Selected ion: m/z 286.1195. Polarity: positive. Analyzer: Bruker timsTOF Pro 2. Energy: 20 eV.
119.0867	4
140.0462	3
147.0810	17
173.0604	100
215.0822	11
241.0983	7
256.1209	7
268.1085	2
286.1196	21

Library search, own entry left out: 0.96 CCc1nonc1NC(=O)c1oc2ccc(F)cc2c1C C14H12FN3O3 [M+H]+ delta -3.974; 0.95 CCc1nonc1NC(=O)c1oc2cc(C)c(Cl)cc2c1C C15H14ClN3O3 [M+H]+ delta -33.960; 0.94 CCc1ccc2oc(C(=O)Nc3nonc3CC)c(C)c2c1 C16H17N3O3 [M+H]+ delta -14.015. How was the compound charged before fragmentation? [M+H]+. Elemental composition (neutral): C15H15N3O3. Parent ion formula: C15H16N3O3+. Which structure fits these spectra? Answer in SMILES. CCc1nonc1NC(=O)c1oc2ccc(C)cc2c1C.
